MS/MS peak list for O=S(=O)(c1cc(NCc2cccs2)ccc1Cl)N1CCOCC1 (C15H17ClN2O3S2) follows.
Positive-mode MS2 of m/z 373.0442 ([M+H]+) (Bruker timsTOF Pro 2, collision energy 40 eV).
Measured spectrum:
222.014 28
195.002 33
187.045 44
186.037 82
160.032 27
159.027 39
138.011 27
97.011 999
87.068 74
86.060 157
CCS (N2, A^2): 176.6
